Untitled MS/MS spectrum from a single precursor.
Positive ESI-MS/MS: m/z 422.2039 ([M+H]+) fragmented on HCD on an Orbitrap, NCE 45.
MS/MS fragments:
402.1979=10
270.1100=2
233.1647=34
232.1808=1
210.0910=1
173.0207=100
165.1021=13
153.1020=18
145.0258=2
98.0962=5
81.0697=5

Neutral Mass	421.1977
Fragments	233.1647 C14H21N2O+, 173.0207 C8H4F3O+, 153.1020 C8H13N2O+
Formula	C22H26F3N3O2
Smiles	FC(F)(F)c1ccccc1C(=O)N1CCC(Cn2nc(C(C)(C)C)ccc2=O)CC1
